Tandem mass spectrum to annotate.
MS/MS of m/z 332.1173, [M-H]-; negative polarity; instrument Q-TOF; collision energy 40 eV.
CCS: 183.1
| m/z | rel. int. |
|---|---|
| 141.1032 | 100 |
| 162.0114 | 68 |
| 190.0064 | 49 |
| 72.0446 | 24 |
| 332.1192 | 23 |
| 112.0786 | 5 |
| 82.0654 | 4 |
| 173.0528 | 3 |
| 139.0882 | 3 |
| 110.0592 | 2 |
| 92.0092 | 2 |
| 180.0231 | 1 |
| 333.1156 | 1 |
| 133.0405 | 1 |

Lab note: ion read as [M-H]-, so M = 332.1173 + 1.0073 = 333.1246 Da.
Only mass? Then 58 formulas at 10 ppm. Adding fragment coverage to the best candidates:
C17H20ClN3O2 +0.5 ppm, 97%
C16H20N3O3P +1.0 ppm, 99%
C9H24ClN5O4S +2.5 ppm, 97%
C15H16FN5O3 +2.6 ppm, 100%
C18H15N5O2 +6.0 ppm, 98%
Coverage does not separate C17H20ClN3O2 from C15H16FN5O3; the formula is C17H20ClN3O2 (+0.5 ppm, RDBE 9).
Here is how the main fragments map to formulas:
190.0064 C10H5ClNO-, loss of C7H14N2O
162.0114 C9H5ClN-, loss of C8H14N2O2
141.1032 C7H13N2O-, loss of C10H6ClNO
112.0786 C6H10NO-, loss of C11H9ClN2O
82.0654 C5H8N-, loss of C12H11ClN2O2
72.0446 C3H6NO-, loss of C14H13ClN2O
Product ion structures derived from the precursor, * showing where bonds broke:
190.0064 *C(=O)Cc1c[nH]c2cc(Cl)ccc12
162.0114 *Cc1c[nH]c2cc(Cl)ccc12
141.1032 *N1CCCC(C(=O)NC)C1
82.0654 *C1CCCN(*)C1
All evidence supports C17H20ClN3O2 with the connectivity CNC(=O)C1CCCN(C(=O)Cc2c[nH]c3cc(Cl)ccc23)C1.
Spatial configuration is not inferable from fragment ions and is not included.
